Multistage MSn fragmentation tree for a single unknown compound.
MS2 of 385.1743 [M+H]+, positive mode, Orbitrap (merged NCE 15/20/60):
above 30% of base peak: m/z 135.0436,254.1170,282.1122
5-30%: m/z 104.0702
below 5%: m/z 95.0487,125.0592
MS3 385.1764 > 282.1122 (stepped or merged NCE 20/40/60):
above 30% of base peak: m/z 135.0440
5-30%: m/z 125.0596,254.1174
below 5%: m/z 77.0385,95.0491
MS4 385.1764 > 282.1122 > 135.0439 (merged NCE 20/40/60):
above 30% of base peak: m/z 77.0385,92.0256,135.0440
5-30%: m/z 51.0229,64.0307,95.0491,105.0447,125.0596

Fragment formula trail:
C21H25N2O5+ -(C4H9NO2)-> C17H16NO3+ -(C9H9NO)-> C8H7O2+
Formula	C21H24N2O5
Smiles	COC(=O)CCNC(=O)C(Cc1ccccc1)NC(=O)c1ccc(OC)cc1
